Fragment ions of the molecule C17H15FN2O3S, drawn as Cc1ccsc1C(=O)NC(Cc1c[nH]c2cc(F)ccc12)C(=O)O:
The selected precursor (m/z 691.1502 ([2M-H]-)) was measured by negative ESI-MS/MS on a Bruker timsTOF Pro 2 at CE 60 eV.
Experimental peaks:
m/z | RelativeIntensity
97.0120 | 473
134.0407 | 235
148.0561 | 37
154.0329 | 391
160.0568 | 42
198.0232 | 999
204.0466 | 61
CCS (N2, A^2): 246.7
